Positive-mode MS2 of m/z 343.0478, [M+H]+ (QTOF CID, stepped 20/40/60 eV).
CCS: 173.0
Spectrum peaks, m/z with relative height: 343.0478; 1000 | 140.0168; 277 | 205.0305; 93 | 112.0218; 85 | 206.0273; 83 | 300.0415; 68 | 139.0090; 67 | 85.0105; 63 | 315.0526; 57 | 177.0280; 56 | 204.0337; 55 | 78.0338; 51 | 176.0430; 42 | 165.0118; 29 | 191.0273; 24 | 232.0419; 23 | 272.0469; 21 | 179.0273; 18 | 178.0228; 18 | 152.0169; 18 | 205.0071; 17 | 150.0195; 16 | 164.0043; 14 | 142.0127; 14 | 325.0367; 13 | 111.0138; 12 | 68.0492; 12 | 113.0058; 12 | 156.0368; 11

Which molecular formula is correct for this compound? C13H9F3N4O2S. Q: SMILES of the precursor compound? c12cc(C)sc1nc(-c1cnc(OCC(F)(F)F)cn1)[nH]c2=O.
